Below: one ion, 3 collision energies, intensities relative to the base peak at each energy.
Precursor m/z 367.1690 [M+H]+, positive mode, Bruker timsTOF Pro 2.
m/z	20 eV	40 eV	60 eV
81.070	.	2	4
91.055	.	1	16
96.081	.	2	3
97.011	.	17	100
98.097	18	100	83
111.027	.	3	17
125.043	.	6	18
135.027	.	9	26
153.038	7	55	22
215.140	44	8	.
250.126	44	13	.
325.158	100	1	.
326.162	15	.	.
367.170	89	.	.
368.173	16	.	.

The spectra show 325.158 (C16H25N2O3S+) as the strongest signal at low energy, with 97.011 (C5H5S+) taking its place at high energy.
- Empirical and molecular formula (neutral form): C18H26N2O4S
- Compound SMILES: C(=O)(O)CN(C(C)=O)C1CCCN(C(=O)CCCc2cccs2)CC1
